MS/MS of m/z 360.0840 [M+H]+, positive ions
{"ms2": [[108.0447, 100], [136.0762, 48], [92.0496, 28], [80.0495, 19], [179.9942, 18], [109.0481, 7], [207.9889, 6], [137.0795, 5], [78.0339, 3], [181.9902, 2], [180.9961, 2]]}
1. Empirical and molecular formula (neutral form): C17H17N3O2S2
2. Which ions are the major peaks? 136.0762 C8H10NO+; 108.0447 C6H6NO+; 92.0496 C6H6N+
3. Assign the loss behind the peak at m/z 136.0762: C9H8N2OS2
4. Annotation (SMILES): CCOc1ncccc1CNC(=O)Cc1csc(-c2ccsc2)n1
5. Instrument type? Bruker timsTOF Pro 2
6. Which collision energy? 40 eV
7. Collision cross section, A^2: 188.5
